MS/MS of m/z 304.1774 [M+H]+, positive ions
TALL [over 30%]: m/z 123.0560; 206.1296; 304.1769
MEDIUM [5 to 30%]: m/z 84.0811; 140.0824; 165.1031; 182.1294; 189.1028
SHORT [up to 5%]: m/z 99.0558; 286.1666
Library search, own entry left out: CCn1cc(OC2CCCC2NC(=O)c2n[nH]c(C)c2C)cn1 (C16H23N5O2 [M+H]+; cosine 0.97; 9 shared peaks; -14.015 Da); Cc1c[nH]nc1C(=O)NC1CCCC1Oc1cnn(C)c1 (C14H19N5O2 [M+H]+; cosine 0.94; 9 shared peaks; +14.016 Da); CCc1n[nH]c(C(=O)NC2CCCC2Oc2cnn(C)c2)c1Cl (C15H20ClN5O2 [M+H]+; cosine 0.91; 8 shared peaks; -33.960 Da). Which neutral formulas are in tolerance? C12H22FN5O3 (-1.8 ppm), C15H21N5O2 (+2.0 ppm), C9H23F2N5O4 (-5.6 ppm); 14 CHNOPSFCl formulas within 10 ppm. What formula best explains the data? C15H21N5O2. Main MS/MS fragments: 206.1296 C11H16N3O+; 189.1028 C11H13N2O+; 182.1294 C9H16N3O+; 165.1031 C9H13N2O+; 140.0824 C6H10N3O+; 123.0560 C6H7N2O+; 84.0811 C5H10N+. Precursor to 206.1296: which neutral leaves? C4H6N2O. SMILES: Cc1[nH]nc(C(=O)NC2CCCC2Oc2cnn(C)c2)c1C. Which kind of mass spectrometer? Bruker timsTOF Pro 2. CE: 20 eV. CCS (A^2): 174.0.
